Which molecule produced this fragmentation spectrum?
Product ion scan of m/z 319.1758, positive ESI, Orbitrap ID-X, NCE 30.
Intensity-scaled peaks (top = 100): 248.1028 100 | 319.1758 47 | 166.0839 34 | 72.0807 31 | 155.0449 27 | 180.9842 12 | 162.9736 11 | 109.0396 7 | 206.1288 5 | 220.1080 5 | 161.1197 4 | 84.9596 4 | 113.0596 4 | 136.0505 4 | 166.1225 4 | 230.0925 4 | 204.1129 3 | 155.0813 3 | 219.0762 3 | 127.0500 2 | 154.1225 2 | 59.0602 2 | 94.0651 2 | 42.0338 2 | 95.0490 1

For [M+H]+ the neutral molecule weighs 319.1758 - 1.0073 = 318.1685.
Candidates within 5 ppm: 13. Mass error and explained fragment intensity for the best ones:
C14H24F2N4S -1.4 ppm, 62%
C16H22N4O3 -2.1 ppm, 78%
C9H22N10OS -4.3 ppm, 58%
C14H24F2N4S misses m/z 109.0396; C16H22N4O3 gets it as C5H5N2O+.
Most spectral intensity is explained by C16H22N4O3; it sits at -2.1 ppm with RDBE 8.
Peak-by-peak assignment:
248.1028 C12H14N3O3+, loss of pyrrolidine (C4H9N)
220.1080 C11H14N3O2+, loss of C5H9NO
206.1288 C11H16N3O+, loss of C5H7NO2
109.0396 C5H5N2O+, loss of C11H18N2O2
72.0807 C4H10N+, loss of C12H13N3O3
Substructure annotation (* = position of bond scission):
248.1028 *C(=O)C1CCCN(C(=O)c2cc(OC)ncn2)C1
220.1080 *C1CCCN(C(=O)c2cc(OC)ncn2)C1
109.0396 *c1cc(OC)ncn1
72.0807 *N1CCCC1
Assigned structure O=C(C1CCCN(C(=O)c2cc(OC)ncn2)C1)N1CCCC1; molecular formula C16H22N4O3.
